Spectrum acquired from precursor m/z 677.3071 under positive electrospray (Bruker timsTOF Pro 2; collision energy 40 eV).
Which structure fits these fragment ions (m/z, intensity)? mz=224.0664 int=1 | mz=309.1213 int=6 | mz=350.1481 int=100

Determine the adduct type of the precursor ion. [2M+Na]+. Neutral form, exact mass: 327.1583. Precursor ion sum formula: C36H42N6NaO6+. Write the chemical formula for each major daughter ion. 350.1481 C18H21N3NaO3+. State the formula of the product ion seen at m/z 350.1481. C18H21N3NaO3+. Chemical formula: C18H21N3O3. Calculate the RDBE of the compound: 10. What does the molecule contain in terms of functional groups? amide; benzene ring. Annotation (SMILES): Cc1noc(C)c1N(C)C(=O)CNC(=O)c1ccc2c(c1)CCC2.
